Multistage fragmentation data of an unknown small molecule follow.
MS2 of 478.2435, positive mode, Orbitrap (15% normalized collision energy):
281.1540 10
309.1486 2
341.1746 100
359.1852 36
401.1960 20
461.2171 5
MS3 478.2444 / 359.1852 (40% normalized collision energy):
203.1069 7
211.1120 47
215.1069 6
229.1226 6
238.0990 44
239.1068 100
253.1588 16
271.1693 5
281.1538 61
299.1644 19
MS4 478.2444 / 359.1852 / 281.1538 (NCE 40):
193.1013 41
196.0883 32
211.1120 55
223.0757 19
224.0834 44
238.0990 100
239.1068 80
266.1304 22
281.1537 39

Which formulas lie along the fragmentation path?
C25H36NO8+, minus C4H9NO3 gives C21H27O5+, minus C2H6O3 gives C19H21O2+
- Identify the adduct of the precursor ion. [M+NH4]+
- What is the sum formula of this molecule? C25H32O8
- SMILES: COC(=O)C1(C)CCC(OC(C)=O)C2(C)c3c(O)cc(C(C)C)cc3C(=O)C(OC(C)=O)C12
